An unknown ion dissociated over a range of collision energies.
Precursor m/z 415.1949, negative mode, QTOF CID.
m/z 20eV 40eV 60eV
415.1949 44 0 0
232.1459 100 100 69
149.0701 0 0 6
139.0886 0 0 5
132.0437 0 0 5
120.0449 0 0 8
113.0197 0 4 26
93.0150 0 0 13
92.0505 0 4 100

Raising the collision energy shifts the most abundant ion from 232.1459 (C13H18N3O-) to 92.0505 (C6H6N-).
ADDUCT	[M-H]-
FRAGMENTS	232.1459 C13H18N3O-, 113.0197 C6H3F2-, 93.0150 C6H2F-, 92.0505 C6H6N-
FORMULA	C22H26F2N4O2
SMILES	CC(NC(=O)NC1CCN(CC(=O)Nc2ccccc2)CC1)c1ccc(F)c(F)c1
